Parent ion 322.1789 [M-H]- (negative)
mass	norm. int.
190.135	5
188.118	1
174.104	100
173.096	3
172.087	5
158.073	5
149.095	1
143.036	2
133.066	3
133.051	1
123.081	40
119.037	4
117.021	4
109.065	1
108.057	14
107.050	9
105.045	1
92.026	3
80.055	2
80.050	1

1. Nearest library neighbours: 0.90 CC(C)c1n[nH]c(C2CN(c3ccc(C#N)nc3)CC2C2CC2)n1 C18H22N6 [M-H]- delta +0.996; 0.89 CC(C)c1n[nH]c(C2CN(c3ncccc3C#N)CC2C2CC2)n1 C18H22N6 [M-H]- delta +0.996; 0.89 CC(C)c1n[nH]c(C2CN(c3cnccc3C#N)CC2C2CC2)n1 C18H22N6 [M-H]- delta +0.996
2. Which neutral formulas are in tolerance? C17H21N7 (+1.0 ppm), C16H31ClFNS (+3.7 ppm), C13H29N3O4S (-5.3 ppm), C12H27FN5O2P (-7.6 ppm), C13H27ClFN5O (-8.2 ppm); 24 CHNOPSFCl formulas within 10 ppm
3. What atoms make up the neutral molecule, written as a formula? C17H21N7
4. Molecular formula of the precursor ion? C17H20N7-
5. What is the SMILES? CC(C)c1n[nH]c(C2CN(c3nccnc3C#N)CC2C2CC2)n1
6. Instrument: Bruker timsTOF Pro 2
7. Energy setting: 60 eV
8. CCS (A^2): 184.7
